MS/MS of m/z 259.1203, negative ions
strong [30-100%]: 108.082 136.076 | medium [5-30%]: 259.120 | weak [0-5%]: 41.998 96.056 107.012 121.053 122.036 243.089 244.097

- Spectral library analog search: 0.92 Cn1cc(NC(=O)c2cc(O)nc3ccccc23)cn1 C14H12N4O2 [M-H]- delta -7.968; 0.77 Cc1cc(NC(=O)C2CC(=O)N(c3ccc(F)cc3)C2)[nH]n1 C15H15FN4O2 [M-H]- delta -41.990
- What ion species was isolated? [M-H]-
- Computed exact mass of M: 260.1273
- Formulas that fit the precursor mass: C13H16N4O2 (+1.0 ppm), C8H19F3N4S (-2.6 ppm), C10H17FN4O3 (-3.4 ppm); 6 CHNOPSFCl formulas within 5 ppm
- Best-fit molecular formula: C13H16N4O2
- Calculate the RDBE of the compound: 8
- Canonical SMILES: Cn1nccc1NC(=O)c1cc(C(C)C)[nH]c(=O)c1
- Instrument: Orbitrap ID-X
- CE: 45% (normalized)
